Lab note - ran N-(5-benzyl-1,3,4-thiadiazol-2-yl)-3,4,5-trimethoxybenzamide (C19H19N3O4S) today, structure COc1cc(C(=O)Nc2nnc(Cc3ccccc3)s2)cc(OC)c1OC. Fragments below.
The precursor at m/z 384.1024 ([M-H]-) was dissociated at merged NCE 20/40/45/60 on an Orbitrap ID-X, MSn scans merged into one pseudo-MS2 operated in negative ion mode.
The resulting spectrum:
- mid (5-30%): 57.9756 137.0244 162.0071 219.0410
- high (>30%): 205.0253 220.0488 235.0722 384.1025 [C19H18N3O4S-]
